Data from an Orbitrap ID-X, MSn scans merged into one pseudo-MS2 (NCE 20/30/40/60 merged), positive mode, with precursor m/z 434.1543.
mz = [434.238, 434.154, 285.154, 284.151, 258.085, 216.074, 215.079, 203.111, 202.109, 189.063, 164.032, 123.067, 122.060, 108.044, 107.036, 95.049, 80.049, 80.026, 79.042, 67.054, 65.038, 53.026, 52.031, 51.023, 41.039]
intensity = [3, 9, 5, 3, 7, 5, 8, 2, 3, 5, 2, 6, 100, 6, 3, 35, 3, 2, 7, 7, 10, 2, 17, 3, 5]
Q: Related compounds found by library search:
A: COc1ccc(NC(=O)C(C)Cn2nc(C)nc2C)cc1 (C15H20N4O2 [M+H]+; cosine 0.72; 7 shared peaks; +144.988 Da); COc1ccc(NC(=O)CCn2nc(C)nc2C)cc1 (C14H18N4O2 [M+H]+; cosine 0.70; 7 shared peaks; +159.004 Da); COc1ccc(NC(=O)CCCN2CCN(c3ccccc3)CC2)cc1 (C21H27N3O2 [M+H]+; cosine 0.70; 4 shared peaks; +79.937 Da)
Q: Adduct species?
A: [M+H]+
Q: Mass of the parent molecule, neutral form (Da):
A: 433.1474
Q: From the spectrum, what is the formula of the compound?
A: C19H18F3N7O2
Q: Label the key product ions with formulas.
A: 258.085 C11H11F3N3O+; 215.079 C10H10F3N2+; 95.049 C6H7O+; 65.038 C5H5+; 52.031 C4H4+
Q: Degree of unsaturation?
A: 13
Q: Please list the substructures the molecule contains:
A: amide, methoxy, benzene ring, pyridine, piperazine, trifluoromethyl
Q: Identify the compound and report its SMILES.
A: c1cc(-n2nnc(C(=O)N3CCN(c4ccc(C(F)(F)F)cn4)CC3)n2)ccc1OC
